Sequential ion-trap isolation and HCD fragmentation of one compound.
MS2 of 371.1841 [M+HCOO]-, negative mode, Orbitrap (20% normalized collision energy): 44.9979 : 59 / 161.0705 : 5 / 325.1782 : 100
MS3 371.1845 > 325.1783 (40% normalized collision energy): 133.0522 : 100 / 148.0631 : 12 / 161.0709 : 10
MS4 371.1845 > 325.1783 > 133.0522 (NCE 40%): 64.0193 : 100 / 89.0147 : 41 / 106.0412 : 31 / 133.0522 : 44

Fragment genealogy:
C18H23N6O3- -(CH2O2)-> C17H21N6O- -(C11H16N2O)-> C6H5N4-
Q: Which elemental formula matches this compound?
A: C17H22N6O
Q: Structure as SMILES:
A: Cc1nnc2ccc(NCC(c3ccco3)N3CCCCC3)nn12
